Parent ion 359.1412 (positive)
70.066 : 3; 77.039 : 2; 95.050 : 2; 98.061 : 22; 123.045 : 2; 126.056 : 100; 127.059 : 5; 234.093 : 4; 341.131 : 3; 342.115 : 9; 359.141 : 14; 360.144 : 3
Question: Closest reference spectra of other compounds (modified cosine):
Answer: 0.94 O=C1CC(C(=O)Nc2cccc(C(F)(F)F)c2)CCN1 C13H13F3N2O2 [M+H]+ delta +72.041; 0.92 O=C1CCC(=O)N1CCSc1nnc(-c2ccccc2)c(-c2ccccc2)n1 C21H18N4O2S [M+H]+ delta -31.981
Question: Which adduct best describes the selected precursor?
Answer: [M+H]+
Question: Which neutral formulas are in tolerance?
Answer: C19H19FN2O4 (+2.9 ppm), C11H21ClF6N4 (-5.5 ppm), C9H21Cl2FN10 (+7.7 ppm), C10H27N6O2PS2 (-9.9 ppm); 93 CHNOPSFCl formulas within 10 ppm
Question: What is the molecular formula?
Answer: C19H19FN2O4
Question: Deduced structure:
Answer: c1(Oc2ccc(NC(=O)C3CCNC(=O)C3)cc2F)ccccc1OC
Question: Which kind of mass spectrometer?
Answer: Bruker timsTOF Pro 2
Question: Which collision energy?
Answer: 20/40/60 eV combined
Question: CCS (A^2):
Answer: 185.8
